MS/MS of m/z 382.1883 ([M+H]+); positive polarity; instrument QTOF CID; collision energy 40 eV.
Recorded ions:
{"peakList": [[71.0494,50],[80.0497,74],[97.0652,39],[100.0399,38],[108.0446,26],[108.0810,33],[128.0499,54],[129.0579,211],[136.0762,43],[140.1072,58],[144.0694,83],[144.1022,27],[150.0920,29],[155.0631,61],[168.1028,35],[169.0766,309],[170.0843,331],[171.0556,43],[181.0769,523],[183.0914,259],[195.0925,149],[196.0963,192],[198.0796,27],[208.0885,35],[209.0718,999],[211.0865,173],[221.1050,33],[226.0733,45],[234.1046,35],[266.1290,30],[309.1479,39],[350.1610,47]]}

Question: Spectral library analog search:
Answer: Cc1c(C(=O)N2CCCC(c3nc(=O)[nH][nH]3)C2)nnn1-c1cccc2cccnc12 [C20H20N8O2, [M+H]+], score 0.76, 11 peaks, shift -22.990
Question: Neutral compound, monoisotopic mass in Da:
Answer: 381.1801
Question: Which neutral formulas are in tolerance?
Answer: C13H29ClN7O2P (+0.4 ppm), C13H28F4N3O3P (+1.5 ppm), C20H23N5O3 (+2.5 ppm), C18H20FN9 (-4.1 ppm), C15H32ClN5S2 (+5.9 ppm); 58 CHNOPSFCl formulas within 10 ppm
Question: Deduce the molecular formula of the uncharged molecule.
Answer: C20H23N5O3
Question: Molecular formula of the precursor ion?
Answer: C20H24N5O3+
Question: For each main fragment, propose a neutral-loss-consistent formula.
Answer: 350.1610 C19H20N5O2+, 221.1050 C10H13N4O2+, 129.0579 C9H7N+, 128.0499 C9H6N+, 100.0399 C4H6NO2+, 97.0652 C6H9O+, 80.0497 C5H6N+, 71.0494 C4H7O+
Question: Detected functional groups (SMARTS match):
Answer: amide; methoxy; benzene ring; pyridine; pyrrolidine
Question: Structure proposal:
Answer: COCC1CC(OC)CN1C(=O)c1nnn(-c2cccc3cccnc23)c1C
Question: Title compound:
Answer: 8-{4-[(2S,4S)-4-methoxy-2-(methoxymethyl)pyrrolidine-1-carbonyl]-5-methyl-1H-1,2,3-triazol-1-yl}quinoline
